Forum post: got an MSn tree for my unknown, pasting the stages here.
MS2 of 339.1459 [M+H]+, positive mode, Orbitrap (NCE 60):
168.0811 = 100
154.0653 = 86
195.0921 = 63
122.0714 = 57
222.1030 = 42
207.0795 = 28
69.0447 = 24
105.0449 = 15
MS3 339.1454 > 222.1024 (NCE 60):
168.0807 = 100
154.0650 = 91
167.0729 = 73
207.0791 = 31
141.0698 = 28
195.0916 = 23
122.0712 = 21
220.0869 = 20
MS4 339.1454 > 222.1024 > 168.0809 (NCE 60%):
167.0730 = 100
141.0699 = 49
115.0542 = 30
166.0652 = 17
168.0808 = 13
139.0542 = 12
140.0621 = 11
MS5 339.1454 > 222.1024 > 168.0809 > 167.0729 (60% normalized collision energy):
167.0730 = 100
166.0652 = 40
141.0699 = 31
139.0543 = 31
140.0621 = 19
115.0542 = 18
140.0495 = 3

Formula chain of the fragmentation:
C18H19N4O3+ -(C4H7NO3)-> C14H12N3+ -(C2H2N2)-> C12H10N+ -(H)-> C12H9N+
1. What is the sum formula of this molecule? C18H18N4O3
2. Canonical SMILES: O=C(O)CCC(=O)N1CCc2[nH]cnc2C1c1cccc2[nH]ccc12
